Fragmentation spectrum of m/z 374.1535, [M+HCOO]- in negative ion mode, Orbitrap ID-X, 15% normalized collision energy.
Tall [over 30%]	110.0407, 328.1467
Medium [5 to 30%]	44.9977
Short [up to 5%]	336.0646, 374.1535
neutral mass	329.1540
formula	C18H20FN3O2
neutral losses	CH2O2 (formic acid from the adduct) to 328.1467
groups	methoxy, aniline nitrogen, urea, benzene ring, pyrrolidine, aryl fluoride
smiles	COc1ccccc1N1CCC(NC(=O)Nc2cccc(F)c2)C1
